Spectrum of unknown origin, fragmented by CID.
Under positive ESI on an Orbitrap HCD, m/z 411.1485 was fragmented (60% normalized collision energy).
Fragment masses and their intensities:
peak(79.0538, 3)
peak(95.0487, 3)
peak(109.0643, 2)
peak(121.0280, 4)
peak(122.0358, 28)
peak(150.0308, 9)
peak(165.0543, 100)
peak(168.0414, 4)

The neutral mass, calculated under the [M+H]+ assumption, is 411.1485 - 1.0073 = 410.1412 Da.
Candidates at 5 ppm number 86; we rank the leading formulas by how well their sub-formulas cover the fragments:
C15H21F3N4O6 -0.2 ppm, 100%
C13H18N10O6 +0.4 ppm, 100%
C21H22N4O3S -0.1 ppm, 97%
Candidates C21H22N4O3S and C13H18N10O6 explain the spectrum equally; C21H22N4O3S is correct (-0.1 ppm, RDBE 13).
Sub-formulas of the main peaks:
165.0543 C9H9O3+, loss of C12H14N4S
121.0280 C7H5O2+, loss of C14H18N4OS
95.0487 C6H7O+, loss of C15H16N4O2S
Product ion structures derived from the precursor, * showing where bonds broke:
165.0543 *C(=O)c1cccc(OC)c1OC
Assigned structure COc1cccc(C(=O)N2CCN(c3ccc(-c4cccs4)nn3)CC2)c1OC; molecular formula C21H22N4O3S.
